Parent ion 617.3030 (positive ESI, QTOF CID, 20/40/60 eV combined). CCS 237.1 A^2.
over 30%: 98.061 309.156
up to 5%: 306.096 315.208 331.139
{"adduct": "[2M+H]+", "formula": "C14H20N4O4", "groups": "amide; lactam; morpholine", "smiles": "Cc1noc(C2C(C)OCCN2C(=O)C2CCC(=O)N2C)n1"}
